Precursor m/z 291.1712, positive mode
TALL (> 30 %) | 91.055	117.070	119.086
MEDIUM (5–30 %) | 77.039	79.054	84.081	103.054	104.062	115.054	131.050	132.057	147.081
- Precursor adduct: [M+H]+
- Monoisotopic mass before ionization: 290.1630
- Possible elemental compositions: C16H22N2O3 (+3.0 ppm), C9H19FN8O2 (+8.4 ppm), C16H25ClF2 (+9.1 ppm); 15 CHNOPSFCl formulas within 10 ppm
- Deduce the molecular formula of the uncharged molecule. C16H22N2O3
- What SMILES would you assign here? Cc1cccc2c1OCCC2NC(=O)N1CCCC1CO
- MS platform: Bruker timsTOF Pro 2
- Which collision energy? 60 eV
- Collision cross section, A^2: 173.7
